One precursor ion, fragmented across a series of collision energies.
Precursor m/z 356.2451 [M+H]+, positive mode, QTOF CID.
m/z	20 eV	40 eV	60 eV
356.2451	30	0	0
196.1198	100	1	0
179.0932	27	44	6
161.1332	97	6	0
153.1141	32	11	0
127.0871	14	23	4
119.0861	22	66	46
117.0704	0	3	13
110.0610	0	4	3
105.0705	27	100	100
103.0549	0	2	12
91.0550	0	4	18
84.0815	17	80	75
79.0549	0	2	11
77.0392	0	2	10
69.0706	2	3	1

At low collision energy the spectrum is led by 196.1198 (C8H14N5O+); at high energy, 105.0705 (C8H9+) takes over.
- MolecularFormula: C20H29N5O
- Structure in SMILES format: Cc1cccc(C(NC(=O)N2CCCC(n3cncn3)C2)C(C)(C)C)c1
